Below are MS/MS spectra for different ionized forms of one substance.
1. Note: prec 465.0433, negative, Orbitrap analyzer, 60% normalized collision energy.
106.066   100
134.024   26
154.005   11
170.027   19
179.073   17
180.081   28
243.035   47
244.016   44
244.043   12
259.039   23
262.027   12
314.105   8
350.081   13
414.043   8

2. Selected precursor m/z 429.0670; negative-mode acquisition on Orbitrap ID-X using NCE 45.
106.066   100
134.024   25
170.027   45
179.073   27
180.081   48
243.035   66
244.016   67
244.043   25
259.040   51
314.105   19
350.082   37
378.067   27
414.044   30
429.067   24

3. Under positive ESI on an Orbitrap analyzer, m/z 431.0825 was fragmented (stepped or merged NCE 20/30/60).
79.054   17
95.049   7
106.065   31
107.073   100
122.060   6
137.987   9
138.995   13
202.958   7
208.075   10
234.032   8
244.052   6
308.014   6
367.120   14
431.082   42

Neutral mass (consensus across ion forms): 430.0739 from 465.0433 as [M+Cl]-; 430.0743 from 429.0670 as [M-H]-; 430.0752 from 431.0825 as [M+H]+
Deduce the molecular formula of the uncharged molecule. C21H19ClN2O4S. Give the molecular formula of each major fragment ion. from the [M-H]- precursor, 414.044 C20H15ClN2O4S-, 244.016 C13H7ClNO2-, 180.081 C13H10N-, 170.027 C7H8NO2S-, 106.066 C7H8N-. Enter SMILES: COc1ccc(NC(=O)c2ccc(Cl)c(S(=O)(=O)Nc3cccc(C)c3)c2)cc1. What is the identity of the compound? 4-chloro-N-(4-methoxyphenyl)-3-(3-toluidinosulfonyl)benzamide.
